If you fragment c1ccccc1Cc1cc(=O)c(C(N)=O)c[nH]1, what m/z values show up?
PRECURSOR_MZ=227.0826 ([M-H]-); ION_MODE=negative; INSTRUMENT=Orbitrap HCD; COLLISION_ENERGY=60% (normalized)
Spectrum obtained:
S (> 30 %): 41.9984	115.0555	184.0767 | M (5–30 %): 65.9985	68.0141	93.0220	209.0717 | W (≤ 5 %): 65.0145
